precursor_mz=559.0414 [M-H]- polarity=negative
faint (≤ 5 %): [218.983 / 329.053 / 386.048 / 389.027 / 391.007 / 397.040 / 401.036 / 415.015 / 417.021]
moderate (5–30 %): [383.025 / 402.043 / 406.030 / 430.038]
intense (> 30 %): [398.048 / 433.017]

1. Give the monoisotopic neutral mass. 560.0493
2. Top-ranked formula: C25H16Cl2F6N2O2
3. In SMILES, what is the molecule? Cn1nc(C(F)(F)F)cc1-c1ccc(OCc2ccc(Cl)cc2)c(-c2ccc(Cl)c(C(F)(F)F)c2)c1O
4. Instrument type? Orbitrap ID-X
5. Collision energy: 60% (normalized)
